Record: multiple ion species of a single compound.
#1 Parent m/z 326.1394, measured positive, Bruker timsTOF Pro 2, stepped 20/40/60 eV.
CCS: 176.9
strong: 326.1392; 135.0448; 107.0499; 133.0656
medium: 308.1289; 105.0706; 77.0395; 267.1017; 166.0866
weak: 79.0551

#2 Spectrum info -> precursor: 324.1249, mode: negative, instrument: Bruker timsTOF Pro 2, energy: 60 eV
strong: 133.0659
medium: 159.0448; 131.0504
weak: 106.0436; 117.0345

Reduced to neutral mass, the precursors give 325.1321 from 326.1394 as [M+H]+; 325.1322 from 324.1249 as [M-H]-.
Q: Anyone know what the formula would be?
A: C19H19NO4
Q: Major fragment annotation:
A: from the [M-H]- precursor, 159.0448 C10H7O2-, 133.0659 C9H9O-, 131.0504 C9H7O-
Q: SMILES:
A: N(C)(Cc1ccc(C(=O)O)cc1)C(=O)C1CCOc2ccccc21
